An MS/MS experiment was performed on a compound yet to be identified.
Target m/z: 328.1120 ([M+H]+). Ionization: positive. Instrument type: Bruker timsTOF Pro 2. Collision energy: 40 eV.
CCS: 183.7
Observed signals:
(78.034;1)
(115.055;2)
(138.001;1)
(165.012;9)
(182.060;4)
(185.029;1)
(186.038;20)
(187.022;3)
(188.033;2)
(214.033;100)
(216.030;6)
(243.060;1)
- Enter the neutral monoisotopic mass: 327.1041
- Calculated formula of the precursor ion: C17H18N3O2S+
- Which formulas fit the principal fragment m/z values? 214.033 C12H8NOS+; 186.038 C11H8NS+; 165.012 C7H5N2OS+
- The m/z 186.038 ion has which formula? C11H8NS+
- Identify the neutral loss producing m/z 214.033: C5H10N2O
- Molecular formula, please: C17H17N3O2S
- Total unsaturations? 11
- Key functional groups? amide, benzene ring, pyridine
- Candidate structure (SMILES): C=CCNC(=O)CNC(=O)c1cccnc1Sc1ccccc1
- Record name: 2-{[2-(phenylsulfanyl)pyridin-3-yl]formamido}-N-(prop-2-en-1-yl)acetamide
